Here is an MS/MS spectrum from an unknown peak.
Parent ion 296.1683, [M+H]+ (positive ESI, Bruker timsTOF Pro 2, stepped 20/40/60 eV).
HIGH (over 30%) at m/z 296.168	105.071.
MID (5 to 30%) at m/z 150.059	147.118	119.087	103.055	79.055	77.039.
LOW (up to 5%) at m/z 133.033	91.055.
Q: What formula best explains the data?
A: C16H25NO2S
Q: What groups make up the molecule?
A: sulfone, secondary amine, benzene ring
Q: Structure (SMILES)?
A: Cc1ccccc1C(C)(C)CNC1CCCS(=O)(=O)C1
